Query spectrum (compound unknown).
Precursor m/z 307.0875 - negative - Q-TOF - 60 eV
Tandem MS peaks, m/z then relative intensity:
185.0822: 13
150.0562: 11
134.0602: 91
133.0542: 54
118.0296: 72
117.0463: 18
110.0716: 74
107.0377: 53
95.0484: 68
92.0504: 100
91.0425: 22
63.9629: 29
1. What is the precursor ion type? [M-H]-
2. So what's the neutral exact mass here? 308.0943
3. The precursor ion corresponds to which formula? C13H15N4O3S-
4. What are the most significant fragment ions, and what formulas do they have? 134.0602 C8H8NO-; 110.0716 C5H8N3-; 92.0504 C6H6N-
5. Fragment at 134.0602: C8H8NO-
6. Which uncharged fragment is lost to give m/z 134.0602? C5H7N3O2S
7. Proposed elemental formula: C13H16N4O3S
8. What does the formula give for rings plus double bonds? 8
9. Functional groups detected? amide, aniline nitrogen, sulfonamide, benzene ring, pyrazole
10. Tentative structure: CC(=O)Nc1ccc(S(=O)(=O)Nc2cc(C)nn2C)cc1
11. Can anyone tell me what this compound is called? N-{4-[(1,3-dimethyl-1H-pyrazol-5-yl)sulfamoyl]phenyl}acetamide
